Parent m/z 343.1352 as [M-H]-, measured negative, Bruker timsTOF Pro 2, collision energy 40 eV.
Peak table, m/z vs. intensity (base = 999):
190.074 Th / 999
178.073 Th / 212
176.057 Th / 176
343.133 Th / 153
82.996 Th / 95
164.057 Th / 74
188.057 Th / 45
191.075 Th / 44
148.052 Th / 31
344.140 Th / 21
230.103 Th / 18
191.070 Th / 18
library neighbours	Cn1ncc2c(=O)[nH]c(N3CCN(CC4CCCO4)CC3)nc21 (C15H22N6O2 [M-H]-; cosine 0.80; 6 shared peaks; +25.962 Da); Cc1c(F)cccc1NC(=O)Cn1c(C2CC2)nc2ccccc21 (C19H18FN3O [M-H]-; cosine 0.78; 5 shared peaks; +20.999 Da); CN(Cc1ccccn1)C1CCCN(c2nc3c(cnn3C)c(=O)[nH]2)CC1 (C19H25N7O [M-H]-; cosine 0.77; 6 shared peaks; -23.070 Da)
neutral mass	344.1419
formula	C16H20N6OS
precursor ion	C16H19N6OS-
fragments	190.074 C8H8N5O-; 178.073 C7H8N5O-; 176.057 C7H6N5O-; 164.057 C6H6N5O-; 82.996 C4H3S-
smiles	Cn1ncc2c(=O)[nH]c(N3CCCN(Cc4cccs4)CC3)nc21
name	1-methyl-6-{4-[(thiophen-2-yl)methyl]-1,4-diazepan-1-yl}-1H,4H,5H-pyrazolo[3,4-d]pyrimidin-4-one
